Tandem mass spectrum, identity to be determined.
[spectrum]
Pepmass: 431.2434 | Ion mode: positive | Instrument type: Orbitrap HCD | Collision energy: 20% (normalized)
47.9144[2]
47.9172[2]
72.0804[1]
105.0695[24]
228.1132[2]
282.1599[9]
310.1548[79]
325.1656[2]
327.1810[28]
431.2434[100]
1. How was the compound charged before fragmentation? [M+H]+
2. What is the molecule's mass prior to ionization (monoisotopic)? 430.2369
3. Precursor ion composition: C26H31N4O2+
4. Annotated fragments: 327.1810 C18H23N4O2+; 310.1548 C18H20N3O2+; 282.1599 C17H20N3O+; 105.0695 C8H9+
5. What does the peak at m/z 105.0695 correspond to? C8H9+
6. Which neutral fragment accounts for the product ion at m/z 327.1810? C8H8
7. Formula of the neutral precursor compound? C26H30N4O2
8. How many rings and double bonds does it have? 14
9. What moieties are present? amide, benzene ring, piperidine
10. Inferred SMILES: CCc1ccc(Oc2nccnc2N2CCC(C(=O)NC(C)c3ccccc3)CC2)cc1
11. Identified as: 1-[3-(4-ethylphenoxy)pyrazin-2-yl]-N-(1-phenylethyl)piperidine-4-carboxamide
